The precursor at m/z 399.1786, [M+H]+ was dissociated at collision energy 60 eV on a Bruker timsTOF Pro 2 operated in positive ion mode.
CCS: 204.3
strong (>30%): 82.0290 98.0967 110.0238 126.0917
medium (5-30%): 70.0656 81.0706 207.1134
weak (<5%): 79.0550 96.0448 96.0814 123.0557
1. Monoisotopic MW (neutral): 398.1703
2. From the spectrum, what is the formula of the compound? C19H22N6O4
3. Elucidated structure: c1(C)cc(C(=O)Nc2cnn(CC3CCCCN3C(=O)c3cc(C)no3)c2)on1
